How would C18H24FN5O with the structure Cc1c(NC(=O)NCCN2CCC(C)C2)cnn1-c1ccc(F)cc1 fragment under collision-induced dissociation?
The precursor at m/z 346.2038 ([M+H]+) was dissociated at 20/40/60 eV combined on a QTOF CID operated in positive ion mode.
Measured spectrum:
tall (over 30%)	112.1123 / 129.1389 / 261.1152 / 346.2046
medium (5 to 30%)	136.0559 / 148.0561 / 155.1182 / 175.0670 / 190.0778 / 218.0730
short (up to 5%)	99.0554
CCS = 191.8
